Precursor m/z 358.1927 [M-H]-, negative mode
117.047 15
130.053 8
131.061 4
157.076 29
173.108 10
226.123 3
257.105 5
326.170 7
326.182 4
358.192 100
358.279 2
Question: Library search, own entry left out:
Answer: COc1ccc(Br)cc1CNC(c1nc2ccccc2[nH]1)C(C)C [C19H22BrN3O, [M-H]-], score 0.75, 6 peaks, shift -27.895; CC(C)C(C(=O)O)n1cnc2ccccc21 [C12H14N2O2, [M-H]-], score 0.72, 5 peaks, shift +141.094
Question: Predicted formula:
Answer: C23H25N3O
Question: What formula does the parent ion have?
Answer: C23H24N3O-
Question: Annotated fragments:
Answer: 173.108 C11H13N2-; 157.076 C10H9N2-; 131.061 C8H7N2-; 130.053 C8H6N2-; 117.047 C7H5N2-
Question: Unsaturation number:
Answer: 13
Question: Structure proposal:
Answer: COc1ccc2ccccc2c1CNC(c1nc2ccccc2[nH]1)C(C)C
Question: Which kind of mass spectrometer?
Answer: Bruker timsTOF Pro 2
Question: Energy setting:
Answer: 20/40/60 eV combined
Question: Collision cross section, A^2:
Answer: 198.7
